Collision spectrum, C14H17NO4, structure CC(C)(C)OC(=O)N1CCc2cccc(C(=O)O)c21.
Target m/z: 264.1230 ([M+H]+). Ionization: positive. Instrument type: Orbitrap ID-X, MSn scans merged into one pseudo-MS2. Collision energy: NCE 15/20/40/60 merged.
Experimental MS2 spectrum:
-----
x=146.0599 y=100
x=91.0541 y=62
x=118.0650 y=42
x=164.0706 y=40
x=65.0385 y=16
x=117.0572 y=2
x=116.0493 y=2
x=133.0519 y=2
-----
